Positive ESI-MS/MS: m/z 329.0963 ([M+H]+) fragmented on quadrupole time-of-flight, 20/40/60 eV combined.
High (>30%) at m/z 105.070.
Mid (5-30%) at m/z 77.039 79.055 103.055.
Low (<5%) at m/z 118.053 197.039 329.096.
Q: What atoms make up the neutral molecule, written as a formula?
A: C17H16N2O3S
Q: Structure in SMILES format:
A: CC(c1ccccc1)c1nc(-c2ccc(S(C)(=O)=O)cc2)no1
